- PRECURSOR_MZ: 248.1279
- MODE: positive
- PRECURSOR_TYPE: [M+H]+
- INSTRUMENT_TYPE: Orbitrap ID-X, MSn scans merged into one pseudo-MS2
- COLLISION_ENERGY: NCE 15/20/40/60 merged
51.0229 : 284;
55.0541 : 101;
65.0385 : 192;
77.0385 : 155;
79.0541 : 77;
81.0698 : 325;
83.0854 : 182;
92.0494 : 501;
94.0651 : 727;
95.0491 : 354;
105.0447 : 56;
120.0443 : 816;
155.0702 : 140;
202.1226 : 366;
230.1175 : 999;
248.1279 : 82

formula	C14H17NO3
fragments	230.1175 C14H16NO2+, 202.1226 C13H16NO+, 120.0443 C7H6NO+, 95.0491 C6H7O+, 94.0651 C6H8N+, 92.0494 C6H6N+, 81.0698 C6H9+, 51.0229 C4H3+
neutral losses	H2O (water) to 230.1175, CH2O2 (formic acid (or H2O + CO)) to 202.1226
diagnostic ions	77.0385 = phenyl
smiles	C1CCCC(C(=O)O)C1C(=O)Nc1ccccc1
